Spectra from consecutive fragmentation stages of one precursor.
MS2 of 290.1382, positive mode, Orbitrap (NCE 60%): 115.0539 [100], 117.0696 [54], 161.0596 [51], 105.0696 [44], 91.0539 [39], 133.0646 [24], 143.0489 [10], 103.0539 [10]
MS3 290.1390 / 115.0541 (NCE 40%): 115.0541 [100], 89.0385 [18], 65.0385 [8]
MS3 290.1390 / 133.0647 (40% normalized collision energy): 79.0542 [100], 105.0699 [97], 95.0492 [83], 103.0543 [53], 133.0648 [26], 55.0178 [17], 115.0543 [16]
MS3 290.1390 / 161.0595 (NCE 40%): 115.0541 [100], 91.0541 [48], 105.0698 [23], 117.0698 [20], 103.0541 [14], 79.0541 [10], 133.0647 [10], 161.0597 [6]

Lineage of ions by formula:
C16H20NO4+, minus C7H13NO4 gives C9H7+
C16H20NO4+, minus C7H11NO3 gives C9H9O+
C16H20NO4+, minus C6H11NO2 gives C10H9O2+
Which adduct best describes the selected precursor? [M+H]+. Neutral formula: C16H19NO4. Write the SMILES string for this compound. C1CCN(C(=O)c2cccc3c2COCC3)C(C(=O)O)C1.
